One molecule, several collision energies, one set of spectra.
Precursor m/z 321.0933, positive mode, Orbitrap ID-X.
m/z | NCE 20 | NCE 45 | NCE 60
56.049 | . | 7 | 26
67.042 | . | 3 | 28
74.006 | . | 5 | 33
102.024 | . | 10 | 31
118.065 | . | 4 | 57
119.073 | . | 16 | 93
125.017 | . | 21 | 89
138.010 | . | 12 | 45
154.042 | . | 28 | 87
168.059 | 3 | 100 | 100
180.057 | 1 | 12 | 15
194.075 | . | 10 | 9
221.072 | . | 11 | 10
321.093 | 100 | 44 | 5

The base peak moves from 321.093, C15H18ClN4S+, at the lowest energy to 168.059, C7H10N3S+, at the highest.
- Precursor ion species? [M+H]+
- Which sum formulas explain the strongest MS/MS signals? 194.075 C9H12N3S+; 180.057 C10H11ClN+; 168.059 C7H10N3S+; 154.042 C8H9ClN+; 138.010 C7H5ClN+; 125.017 C5H5N2S+; 119.073 C8H9N+; 118.065 C8H8N+
- What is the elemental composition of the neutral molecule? C15H17ClN4S
- State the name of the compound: 1-(3-chlorophenyl)-4-(5-cyclopropyl-1,3,4-thiadiazol-2-yl)piperazine
- Molecular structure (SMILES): Clc1cccc(N2CCN(c3nnc(C4CC4)s3)CC2)c1
